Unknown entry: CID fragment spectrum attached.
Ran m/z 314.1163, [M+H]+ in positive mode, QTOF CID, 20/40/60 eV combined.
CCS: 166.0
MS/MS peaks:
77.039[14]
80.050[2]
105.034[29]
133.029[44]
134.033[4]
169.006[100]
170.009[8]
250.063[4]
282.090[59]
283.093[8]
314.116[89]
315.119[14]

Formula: C15H20ClNO4
Smiles: C1(OC)CC(COC)N(Cc2cccc(C(=O)O)c2Cl)C1
Name: 2-chloro-3-{[(2S,4S)-4-methoxy-2-(methoxymethyl)pyrrolidin-1-yl]methyl}benzoic acid
